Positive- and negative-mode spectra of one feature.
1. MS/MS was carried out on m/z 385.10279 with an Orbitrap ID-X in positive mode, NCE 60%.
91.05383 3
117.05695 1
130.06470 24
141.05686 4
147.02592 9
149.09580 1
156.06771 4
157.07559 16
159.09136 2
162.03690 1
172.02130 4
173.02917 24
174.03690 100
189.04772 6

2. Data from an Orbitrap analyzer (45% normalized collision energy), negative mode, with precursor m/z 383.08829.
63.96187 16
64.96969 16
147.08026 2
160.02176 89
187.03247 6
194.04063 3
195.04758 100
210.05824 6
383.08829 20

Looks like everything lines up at 384.0955 from 385.10279 as [M+H]+; 384.0956 from 383.08829 as [M-H]- neutral.
- What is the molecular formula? C20H20N2O2S2
- Determine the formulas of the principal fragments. from the [M+H]+ precursor, 189.04772 C10H9N2S+, 174.03690 C10H8NS+, 173.02917 C10H7NS+, 172.02130 C10H6NS+, 147.02592 C9H7S+
- What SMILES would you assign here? O=S(=O)(NCc1cccnc1-c1cccs1)c1ccc2c(c1)CCCC2
